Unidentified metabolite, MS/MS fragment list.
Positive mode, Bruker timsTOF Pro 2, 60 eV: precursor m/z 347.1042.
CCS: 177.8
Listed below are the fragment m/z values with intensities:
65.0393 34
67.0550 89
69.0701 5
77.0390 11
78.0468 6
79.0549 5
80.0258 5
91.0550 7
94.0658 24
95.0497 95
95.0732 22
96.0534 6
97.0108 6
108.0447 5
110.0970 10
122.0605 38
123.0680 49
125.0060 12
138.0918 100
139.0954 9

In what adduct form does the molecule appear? [M+H]+. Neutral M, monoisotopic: 346.0963. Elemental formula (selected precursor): C15H18F3N2O2S+. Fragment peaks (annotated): 138.0918 C8H12NO+; 123.0680 C7H9NO+; 122.0605 C7H8NO+; 95.0497 C6H7O+; 67.0550 C5H7+. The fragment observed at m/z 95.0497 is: C6H7O+. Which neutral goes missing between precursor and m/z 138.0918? C7H6F3NOS. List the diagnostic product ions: 77.0390 = phenyl. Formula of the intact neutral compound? C15H17F3N2O2S. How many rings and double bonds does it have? 7. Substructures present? amide, benzene ring, trifluoromethyl, alkyne. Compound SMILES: CC(C)C#CC(=O)NCCN=S(=O)(c1ccccc1)C(F)(F)F. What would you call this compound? 4-methyl-N-(2-{[oxo(phenyl)(trifluoromethyl)-lambda6-sulfanylidene]amino}ethyl)pent-2-ynamide.
